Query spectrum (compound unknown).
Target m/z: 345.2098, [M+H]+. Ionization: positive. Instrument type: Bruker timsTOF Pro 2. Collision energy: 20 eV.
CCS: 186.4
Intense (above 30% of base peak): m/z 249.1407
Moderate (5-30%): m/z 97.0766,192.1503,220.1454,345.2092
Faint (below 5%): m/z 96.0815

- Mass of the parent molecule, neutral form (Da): 344.2012
- Which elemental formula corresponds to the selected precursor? C19H26FN4O+
- Ion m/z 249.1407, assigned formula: C14H18FN2O+
- what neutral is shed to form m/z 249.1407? C5H8N2
- Formula: C19H25FN4O
- Count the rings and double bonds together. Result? 9
- Functional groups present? amide; tertiary amine; benzene ring; piperidine; imidazole; aryl fluoride
- Putative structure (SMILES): N(Cc1ccc(F)cc1)C(=O)CN1CCCCC1c1nccn1CC
- Compound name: 2-[2-(1-ethyl-1H-imidazol-2-yl)piperidin-1-yl]-N-[(4-fluorophenyl)methyl]acetamide
